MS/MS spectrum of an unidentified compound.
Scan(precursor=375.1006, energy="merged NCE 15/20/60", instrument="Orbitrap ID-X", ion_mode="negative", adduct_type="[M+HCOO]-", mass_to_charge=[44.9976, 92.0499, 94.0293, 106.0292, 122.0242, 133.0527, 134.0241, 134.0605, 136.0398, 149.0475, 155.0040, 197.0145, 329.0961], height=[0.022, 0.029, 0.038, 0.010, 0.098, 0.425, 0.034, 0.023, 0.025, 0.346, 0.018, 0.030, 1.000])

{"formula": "C17H18N2O3S", "smiles": "c1(NC(C)=O)ccc(S(=O)(=O)N2CCc3ccccc3C2)cc1"}
